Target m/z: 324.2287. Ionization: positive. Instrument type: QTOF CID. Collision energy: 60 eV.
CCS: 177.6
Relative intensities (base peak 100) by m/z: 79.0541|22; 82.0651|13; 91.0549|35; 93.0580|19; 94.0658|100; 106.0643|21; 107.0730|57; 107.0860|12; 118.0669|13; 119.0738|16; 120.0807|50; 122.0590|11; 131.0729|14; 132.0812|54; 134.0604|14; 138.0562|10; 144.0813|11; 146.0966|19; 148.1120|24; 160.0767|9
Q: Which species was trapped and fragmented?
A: [M+H]+
Q: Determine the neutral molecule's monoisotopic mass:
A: 323.2209
Q: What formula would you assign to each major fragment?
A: 132.0812 C9H10N+; 120.0807 C8H10N+; 107.0730 C7H9N+; 94.0658 C6H8N+; 91.0549 C7H7+
Q: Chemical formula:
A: C17H29N3O3
Q: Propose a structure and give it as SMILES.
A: CCOCC(O)CN1CCCCC1c1ccc(C(=O)NC)n1C
